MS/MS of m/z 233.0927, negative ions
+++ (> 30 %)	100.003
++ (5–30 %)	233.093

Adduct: [M-H]-
Neutral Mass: 234.1004
Formula: C12H14N2O3
Fragments: 100.003 C3H2NO3-
Smiles: O=C(O)CNC(=O)N1CCc2ccccc2C1
Instrument: Orbitrap ID-X
Collision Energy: 15% (normalized)
